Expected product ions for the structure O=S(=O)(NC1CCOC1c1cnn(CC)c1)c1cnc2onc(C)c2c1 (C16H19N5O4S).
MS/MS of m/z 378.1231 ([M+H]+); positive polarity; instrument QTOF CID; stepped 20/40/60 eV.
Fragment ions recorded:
378.1237	100 C16H20N5O4S+
282.0562	19 C11H12N3O4S+
84.0451	14 C4H6NO+
97.0772	13 C5H9N2+
123.0560	11 C6H7N2O+
133.0404	11 C7H5N2O+
181.1217	11
134.0477	8
